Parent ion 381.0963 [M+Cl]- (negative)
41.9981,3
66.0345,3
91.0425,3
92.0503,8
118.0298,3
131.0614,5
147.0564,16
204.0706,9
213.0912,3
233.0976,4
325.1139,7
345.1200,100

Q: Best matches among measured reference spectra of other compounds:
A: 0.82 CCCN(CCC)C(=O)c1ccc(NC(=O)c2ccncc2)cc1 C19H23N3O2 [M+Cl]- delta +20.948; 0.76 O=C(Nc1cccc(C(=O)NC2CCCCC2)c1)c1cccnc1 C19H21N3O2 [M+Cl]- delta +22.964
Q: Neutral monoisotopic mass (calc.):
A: 346.1275
Q: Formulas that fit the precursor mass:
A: C11H27ClN4O2S2 (+1.5 ppm), C14H20F2N4O2S (-1.7 ppm), C14H26ClF2O3P (-2.1 ppm), C14H17F3N4O3 (+4.7 ppm); 34 CHNOPSFCl formulas within 5 ppm
Q: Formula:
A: C14H20F2N4O2S
Q: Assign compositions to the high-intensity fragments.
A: 345.1200 C14H19F2N4O2S-, 325.1139 C14H18FN4O2S-, 147.0564 C8H7N2O-, 131.0614 C8H7N2-, 92.0503 C6H6N-
Q: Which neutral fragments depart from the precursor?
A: ClH (hydrogen chloride) to 345.1200
Q: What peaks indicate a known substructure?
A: 41.9981 = cyanate
Q: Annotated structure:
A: CN=S(=O)(c1ccc(NC(=O)N2CCC(F)(F)C2)cc1)N(C)C
Q: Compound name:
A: 3,3-difluoro-N-[4-(trimethyl-S-aminosulfonimidoyl)phenyl]pyrrolidine-1-carboxamide
Q: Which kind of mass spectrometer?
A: Orbitrap ID-X
Q: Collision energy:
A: stepped or merged NCE 15/20/60
